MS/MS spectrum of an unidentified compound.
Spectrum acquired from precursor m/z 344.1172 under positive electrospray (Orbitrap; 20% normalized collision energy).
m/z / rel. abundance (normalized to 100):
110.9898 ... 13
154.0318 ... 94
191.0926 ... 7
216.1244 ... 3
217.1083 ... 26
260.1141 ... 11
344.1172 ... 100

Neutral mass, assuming [M+H]+: 344.1172 - 1.0073 = 343.1099 Da.
32 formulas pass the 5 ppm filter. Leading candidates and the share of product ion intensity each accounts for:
C16H17N5O2S -1.1 ppm, 100%
C11H18ClN9S +1.4 ppm, 100%
C13H18FN5O3S -4.4 ppm, 100%
Tie-break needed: C16H17N5O2S = C11H18ClN9S on fragment coverage. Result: C16H17N5O2S (-1.1 ppm, RDBE 11).
Key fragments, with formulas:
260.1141 C12H14N5O2+, loss of C4H4S
217.1083 C11H13N4O+, loss of C5H5NOS
191.0926 C9H11N4O+, loss of C7H7NOS
154.0318 C7H8NOS+, loss of C9H10N4O
110.9898 C5H3OS+, loss of C11H15N5O
Substructures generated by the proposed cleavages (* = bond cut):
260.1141 *C(=O)NCCn1nc(-n2nc(C)cc2C)ccc1=O
217.1083 *CCn1nc(-n2nc(C)cc2C)ccc1=O
191.0926 *n1nc(-n2nc(C)cc2C)ccc1=O
154.0318 *CCNC(=O)c1cccs1
Formula C16H17N5O2S - structure c1(C(=O)NCCn2nc(-n3nc(C)cc3C)ccc2=O)cccs1.
